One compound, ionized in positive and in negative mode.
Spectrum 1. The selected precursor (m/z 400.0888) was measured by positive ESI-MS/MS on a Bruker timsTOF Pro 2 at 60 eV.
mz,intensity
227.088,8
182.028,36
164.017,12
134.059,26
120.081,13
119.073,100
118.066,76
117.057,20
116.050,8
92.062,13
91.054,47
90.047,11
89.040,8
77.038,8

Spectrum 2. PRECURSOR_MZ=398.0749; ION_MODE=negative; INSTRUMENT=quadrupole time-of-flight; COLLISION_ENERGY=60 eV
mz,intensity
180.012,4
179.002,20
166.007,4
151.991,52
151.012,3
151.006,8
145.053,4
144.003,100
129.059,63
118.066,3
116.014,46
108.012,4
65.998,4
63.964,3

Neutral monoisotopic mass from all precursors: 399.0815 from 400.0888 as [M+H]+, 399.0822 from 398.0749 as [M-H]-.
Proposed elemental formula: C17H19ClFN3O3S. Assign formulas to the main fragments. from the [M-H]- precursor, 179.002 C8H4ClN2O-; 151.991 C7H3ClNO-; 151.006 C7H4ClN2-; 144.003 C6H4ClFN-; 116.014 C7H2NO-. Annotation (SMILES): Cc1ccc(NCC(=O)Nc2ccc(Cl)cc2F)cc1S(=O)(=O)N(C)C.
